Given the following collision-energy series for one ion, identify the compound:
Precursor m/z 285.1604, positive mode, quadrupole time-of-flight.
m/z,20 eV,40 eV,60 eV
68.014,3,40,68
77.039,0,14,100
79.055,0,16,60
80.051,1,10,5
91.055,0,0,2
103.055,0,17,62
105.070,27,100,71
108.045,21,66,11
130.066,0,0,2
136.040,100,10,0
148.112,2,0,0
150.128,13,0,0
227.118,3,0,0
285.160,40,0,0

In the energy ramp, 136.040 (C7H6NO2+) starts as the base peak and 77.039 (C6H5+) ends as it.
{"adduct": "[M+H]+", "fragments": "150.128 C10H16N+; 136.040 C7H6NO2+; 108.045 C6H6NO+; 105.070 C8H9+; 103.055 C8H7+; 79.055 C6H7+; 77.039 C6H5+; 68.014 C3H2NO+", "formula": "C17H20N2O2", "smiles": "CCN(CCc1ccccc1)C(=O)c1conc1C1CC1"}
